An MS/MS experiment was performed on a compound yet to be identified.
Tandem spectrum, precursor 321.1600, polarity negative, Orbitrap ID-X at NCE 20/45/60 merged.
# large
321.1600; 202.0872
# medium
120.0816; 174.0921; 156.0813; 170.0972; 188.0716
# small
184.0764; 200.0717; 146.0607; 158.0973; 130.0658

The [M-H]- assignment implies a neutral mass of 321.1600 + 1.0073 = 322.1673 Da.
Tolerance 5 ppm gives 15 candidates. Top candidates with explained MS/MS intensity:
C10H20F2N8O2 -1.4 ppm, 97%
C20H22N2O2 -2.6 ppm, 100%
C11H24FN6O2P -3.0 ppm, 71%
C12H24ClFN6O -3.5 ppm, 59%
C13H22N8S -4.8 ppm, 82%
C20H22N2O2 was retained as the molecular formula: -2.6 ppm, RDBE 11, best fragment agreement.
The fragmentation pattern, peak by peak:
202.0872 C12H12NO2-, loss of C8H9N
188.0716 C11H10NO2-, loss of C9H11N
184.0764 C12H10NO-, loss of C8H11NO
174.0921 C11H12NO-, loss of C9H9NO
170.0972 C12H12N-, loss of C8H9NO2
156.0813 C11H10N-, loss of C9H11NO2
120.0816 C8H10N-, loss of C12H11NO2
Answer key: 1-benzyl-N-(2,6-dimethylphenyl)-5-oxopyrrolidine-3-carboxamide (C20H22N2O2); SMILES Cc1cccc(C)c1NC(=O)C1CC(=O)N(Cc2ccccc2)C1
